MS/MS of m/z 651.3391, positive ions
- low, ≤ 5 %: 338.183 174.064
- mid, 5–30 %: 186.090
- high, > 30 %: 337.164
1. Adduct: [2M+Na]+
2. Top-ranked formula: C17H22N4O2
3. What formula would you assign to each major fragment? 337.164 C17H22N4NaO2+; 186.090 C10H13NNaO+; 174.064 C7H9N3NaO+
4. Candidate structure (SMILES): CC(C)n1ccc(NC(=O)N2CCOC(c3ccccc3)C2)n1
5. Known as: 2-phenyl-N-[1-(propan-2-yl)-1H-pyrazol-3-yl]morpholine-4-carboxamide
6. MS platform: Bruker timsTOF Pro 2
7. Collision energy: 60 eV
8. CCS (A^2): 264.3
